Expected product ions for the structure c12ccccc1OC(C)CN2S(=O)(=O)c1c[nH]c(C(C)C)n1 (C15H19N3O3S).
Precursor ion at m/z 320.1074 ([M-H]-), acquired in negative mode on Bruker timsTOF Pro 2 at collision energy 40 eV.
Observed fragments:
{"mz": [65.0143, 108.0690, 109.0405, 124.0638, 172.0311],
 "intensity": [5, 100, 17, 61, 12],
 "annotation": ["C3HN2-", "C6H8N2-", "", "", "C6H8N2O2S-"]}
